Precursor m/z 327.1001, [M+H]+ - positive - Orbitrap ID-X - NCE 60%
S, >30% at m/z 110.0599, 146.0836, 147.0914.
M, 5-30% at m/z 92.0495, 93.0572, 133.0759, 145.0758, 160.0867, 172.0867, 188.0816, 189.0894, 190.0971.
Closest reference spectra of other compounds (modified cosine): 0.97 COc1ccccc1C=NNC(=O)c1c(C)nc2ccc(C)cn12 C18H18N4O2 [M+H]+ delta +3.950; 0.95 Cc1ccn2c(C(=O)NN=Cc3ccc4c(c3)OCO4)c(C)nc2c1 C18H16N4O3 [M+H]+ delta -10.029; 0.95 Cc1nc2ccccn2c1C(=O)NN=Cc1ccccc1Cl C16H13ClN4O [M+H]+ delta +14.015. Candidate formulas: C17H14F4O2 (-0.5 ppm), C12H20FO7P (-0.7 ppm), C17H15ClN4O (-1.9 ppm); 38 CHNOPSFCl formulas within 5 ppm. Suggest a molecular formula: C17H15ClN4O. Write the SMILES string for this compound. Cc1ccc2nc(C)c(C(=O)NN=Cc3cccc(Cl)c3)n2c1.
